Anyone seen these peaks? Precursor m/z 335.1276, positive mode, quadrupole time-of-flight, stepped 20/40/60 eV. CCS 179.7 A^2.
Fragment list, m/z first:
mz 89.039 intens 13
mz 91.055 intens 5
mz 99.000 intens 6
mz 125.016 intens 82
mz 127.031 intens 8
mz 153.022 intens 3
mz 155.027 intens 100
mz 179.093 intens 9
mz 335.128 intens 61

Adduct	[M+H]+
Neutral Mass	334.1197
Fragments	179.093 C8H11N4O+; 155.027 C8H8ClO+; 127.031 C7H8Cl+; 125.016 C7H6Cl+; 89.039 C7H5+
Diagnostic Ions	125.016 = chlorobenzyl, 91.055 = benzyl/tropylium
Formula	C16H19ClN4O2
Rdbe	9
Groups	amide; methoxy; tertiary amine; benzene ring; piperazine; pyrazole; aryl chloride
Smiles	COc1ccc(Cl)cc1CN1CCN(C(=O)c2cc[nH]n2)CC1
